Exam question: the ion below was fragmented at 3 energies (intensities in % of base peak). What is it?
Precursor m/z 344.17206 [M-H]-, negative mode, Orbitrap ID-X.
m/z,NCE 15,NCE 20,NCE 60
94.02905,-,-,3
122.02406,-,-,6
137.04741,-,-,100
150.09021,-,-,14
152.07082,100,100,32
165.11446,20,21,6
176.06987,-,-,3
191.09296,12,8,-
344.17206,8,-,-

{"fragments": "191.09296 C9H11N4O-; 165.11446 C8H13N4-; 152.07082 C8H10NO2-; 150.09021 C7H10N4-", "formula": "C17H23N5O3", "smiles": "COc1cc(NC(=O)Nc2c(C)nc(N(C)C)nc2C)cc(OC)c1"}
